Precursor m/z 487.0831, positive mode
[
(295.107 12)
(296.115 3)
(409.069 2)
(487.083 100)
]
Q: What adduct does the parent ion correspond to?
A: [M+H]+
Q: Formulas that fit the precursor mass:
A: C22H19ClN4O5S (-1.3 ppm), C13H21ClFN8O5PS (-1.6 ppm), C10H21F6N4O7PS (-3.0 ppm), C19H20ClFN4O6S (-3.7 ppm), C26H18F4OS2 (+4.7 ppm); 255 CHNOPSFCl formulas within 5 ppm
Q: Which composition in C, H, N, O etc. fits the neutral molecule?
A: C22H19ClN4O5S
Q: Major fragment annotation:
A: 295.107 C17H15N2O3+
Q: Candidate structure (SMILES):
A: COc1ccc(-c2nnc(-c3ccc(C)c(S(=O)(=O)Nc4ccc(Cl)cn4)c3)o2)cc1OC
Q: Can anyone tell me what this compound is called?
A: N-(5-CHLOROPYRIDIN-2-YL)-5-[5-(3,4-DIMETHOXYPHENYL)-1,3,4-OXADIAZOL-2-YL]-2-METHYLBENZENE-1-SULFONAMIDE
Q: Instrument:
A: Orbitrap ID-X
Q: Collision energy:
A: 20% (normalized)
